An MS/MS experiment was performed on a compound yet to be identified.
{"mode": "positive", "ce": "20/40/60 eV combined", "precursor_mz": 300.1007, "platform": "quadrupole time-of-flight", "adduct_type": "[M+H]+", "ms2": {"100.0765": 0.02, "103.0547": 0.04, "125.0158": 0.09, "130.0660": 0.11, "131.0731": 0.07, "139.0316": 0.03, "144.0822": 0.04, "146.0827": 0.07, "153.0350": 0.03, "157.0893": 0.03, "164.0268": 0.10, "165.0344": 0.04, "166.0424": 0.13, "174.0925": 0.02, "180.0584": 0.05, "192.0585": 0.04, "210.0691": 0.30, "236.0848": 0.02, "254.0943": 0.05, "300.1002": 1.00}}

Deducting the [M+H]+ adduct from the precursor gives 300.1007 - 1.0073 = 299.0934 Da.
42 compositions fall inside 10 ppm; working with C14H18ClNO4 (+3.3 ppm; RDBE 6).
Reading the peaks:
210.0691 C11H13ClNO+, loss of C3H6O3
166.0424 C9H9ClN+, loss of C5H10O4
164.0268 C9H7ClN+, loss of C5H12O4
146.0827 C6H12NO3+, loss of C8H7ClO
131.0731 C9H9N+, loss of C5H10ClO4
130.0660 C9H8N+, loss of C5H11ClO4
125.0158 C7H6Cl+, loss of C7H13NO4; chlorobenzyl
Fragment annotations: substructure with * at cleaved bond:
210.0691 *CN1CCOC(c2cccc(Cl)c2)C1
125.0158 *C(*)c1cccc(Cl)c1
The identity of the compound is c1(C2CN(CC(C)(O)C(=O)O)CCO2)cccc(Cl)c1, formula C14H18ClNO4.
